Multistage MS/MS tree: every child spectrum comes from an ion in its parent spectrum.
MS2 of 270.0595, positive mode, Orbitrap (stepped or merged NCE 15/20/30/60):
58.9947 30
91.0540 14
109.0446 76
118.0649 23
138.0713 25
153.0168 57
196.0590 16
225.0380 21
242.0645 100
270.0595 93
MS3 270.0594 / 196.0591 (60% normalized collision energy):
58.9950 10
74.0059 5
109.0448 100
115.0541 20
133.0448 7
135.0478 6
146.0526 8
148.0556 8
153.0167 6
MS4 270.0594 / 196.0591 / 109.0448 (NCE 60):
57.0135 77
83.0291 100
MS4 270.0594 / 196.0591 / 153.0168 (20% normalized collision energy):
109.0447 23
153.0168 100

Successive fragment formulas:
C12H13FNO3S+, minus C2H2O3 gives C10H11FNS+, minus C3H5NS gives C7H6F+
C12H13FNO3S+, minus C2H2O3 gives C10H11FNS+, minus C2H5N gives C8H6FS+
- So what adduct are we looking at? [M+H]+
- Which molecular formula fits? C12H12FNO3S
- SMILES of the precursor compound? O=C(O)C1CSC(Cc2ccccc2F)C(=O)N1
